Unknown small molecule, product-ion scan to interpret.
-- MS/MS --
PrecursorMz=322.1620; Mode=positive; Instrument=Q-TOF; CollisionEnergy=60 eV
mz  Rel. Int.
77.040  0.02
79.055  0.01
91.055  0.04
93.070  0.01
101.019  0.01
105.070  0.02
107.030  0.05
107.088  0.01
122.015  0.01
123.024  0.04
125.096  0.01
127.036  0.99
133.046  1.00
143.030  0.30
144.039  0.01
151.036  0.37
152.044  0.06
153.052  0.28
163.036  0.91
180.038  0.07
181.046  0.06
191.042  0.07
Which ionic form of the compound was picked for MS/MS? [M+H]+
Identify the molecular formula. C18H21F2NO2
Proposed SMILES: CC1(C)C(NC(=O)C2CC2c2ccc(F)cc2F)C2CCOC21
